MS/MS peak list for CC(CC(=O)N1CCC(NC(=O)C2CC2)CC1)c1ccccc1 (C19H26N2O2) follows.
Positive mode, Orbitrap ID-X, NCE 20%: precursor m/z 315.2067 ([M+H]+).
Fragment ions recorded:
x: 84.0806 intensity: 9 ion: C5H10N+, x: 105.0697 intensity: 9 ion: C8H9+, x: 169.1334 intensity: 100 ion: C9H17N2O+, x: 247.1804 intensity: 13 ion: C15H23N2O+, x: 315.2067 intensity: 29 ion: C19H27N2O2+
